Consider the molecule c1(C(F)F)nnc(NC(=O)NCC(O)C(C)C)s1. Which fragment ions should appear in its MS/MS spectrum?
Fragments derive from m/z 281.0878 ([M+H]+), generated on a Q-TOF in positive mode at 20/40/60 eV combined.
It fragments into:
{"mz_values": [73.0200, 85.9700, 86.0968, 104.1079, 132.0040, 152.0098, 154.0058, 157.9831, 177.9890], "intensity_values": [4, 9, 9, 31, 10, 100, 6, 4, 40], "ion": ["", "", "C5H12N+", "C5H14NO+", "", "C3H4F2N3S+", "", "", "C4H2F2N3OS+"]}
Collision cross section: 158.8
